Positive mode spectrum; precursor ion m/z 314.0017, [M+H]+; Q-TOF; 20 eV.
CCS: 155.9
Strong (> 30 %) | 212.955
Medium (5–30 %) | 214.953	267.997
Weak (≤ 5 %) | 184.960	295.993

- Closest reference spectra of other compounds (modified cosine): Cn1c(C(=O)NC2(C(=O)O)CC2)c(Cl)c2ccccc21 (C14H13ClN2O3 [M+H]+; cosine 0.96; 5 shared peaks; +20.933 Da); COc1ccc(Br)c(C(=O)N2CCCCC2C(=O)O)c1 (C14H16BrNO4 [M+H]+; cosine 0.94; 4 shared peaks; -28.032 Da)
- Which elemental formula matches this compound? C12H12BrNO4
- Annotate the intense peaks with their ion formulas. 295.993 C12H11BrNO3+, 267.997 C11H11BrNO2+, 212.955 C8H6BrO2+
- Annotated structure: COc1ccc(Br)c(C(=O)NC2(C(=O)O)CC2)c1
